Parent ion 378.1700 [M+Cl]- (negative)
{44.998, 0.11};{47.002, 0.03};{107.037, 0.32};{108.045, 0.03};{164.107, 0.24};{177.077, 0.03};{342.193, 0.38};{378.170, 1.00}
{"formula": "C18H25N5O2", "rdbe": "9", "smiles": "Cc1nc2n(n1)CC(NC(=O)Nc1cccc(OCC(C)C)c1)CC2", "instrument": "Orbitrap ID-X", "collision_energy": "stepped or merged NCE 15/20/60"}
